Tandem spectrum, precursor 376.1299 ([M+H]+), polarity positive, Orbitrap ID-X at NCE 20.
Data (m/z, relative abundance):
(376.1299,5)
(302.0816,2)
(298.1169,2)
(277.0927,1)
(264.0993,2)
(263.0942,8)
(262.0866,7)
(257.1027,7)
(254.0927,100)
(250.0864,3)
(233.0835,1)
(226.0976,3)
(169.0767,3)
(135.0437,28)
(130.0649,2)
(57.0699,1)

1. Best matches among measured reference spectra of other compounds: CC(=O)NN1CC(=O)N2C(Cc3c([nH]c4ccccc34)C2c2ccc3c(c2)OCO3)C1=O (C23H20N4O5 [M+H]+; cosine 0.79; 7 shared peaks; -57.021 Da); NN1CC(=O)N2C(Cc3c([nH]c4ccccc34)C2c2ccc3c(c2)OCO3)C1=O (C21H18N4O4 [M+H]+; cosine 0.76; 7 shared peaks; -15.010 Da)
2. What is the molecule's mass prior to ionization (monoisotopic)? 375.1219
3. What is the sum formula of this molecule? C21H17N3O4
4. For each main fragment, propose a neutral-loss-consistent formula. 263.0942 C17H13NO2+, 254.0927 C14H12N3O2+, 135.0437 C8H7O2+
5. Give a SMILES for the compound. O1COc2cc(C3c4[nH]c5ccccc5c4CC4C(=O)NCC(=O)N43)ccc21
6. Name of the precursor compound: Nortadalafil
